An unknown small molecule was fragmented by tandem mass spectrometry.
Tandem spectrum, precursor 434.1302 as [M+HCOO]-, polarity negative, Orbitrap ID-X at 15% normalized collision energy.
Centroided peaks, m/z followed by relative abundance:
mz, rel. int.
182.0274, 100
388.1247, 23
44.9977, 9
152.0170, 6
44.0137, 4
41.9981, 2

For [M+HCOO]- the neutral molecule weighs 434.1302 - 44.9982 = 389.1320.
Formula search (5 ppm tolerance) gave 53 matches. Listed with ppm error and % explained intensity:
C18H20FN5O2S -0.5 ppm, 100%
C12H19F4N5O5 -0.6 ppm, 100%
C22H25Cl2NO +1.7 ppm, 100%
Both C18H20FN5O2S and C12H19F4N5O5 annotate the same product ions, yet the formula is C18H20FN5O2S (-0.5 ppm, RDBE 11).
Proposed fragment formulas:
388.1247 C18H19FN5O2S-, loss of formic acid from the adduct (CH2O2)
182.0274 C8H8NO2S-, loss of C11H13FN4O2
152.0170 C7H6NOS-, loss of C12H15FN4O3
44.0137 CH2NO-, loss of C18H19FN4O3S
Matched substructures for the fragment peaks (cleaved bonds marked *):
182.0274 *C(=O)NC(CCO)c1cccs1
152.0170 *CC(NC(*)=O)c1cccs1
Result: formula C18H20FN5O2S, SMILES Cc1c(NC(=O)NC(CCO)c2cccs2)nnn1Cc1ccccc1F
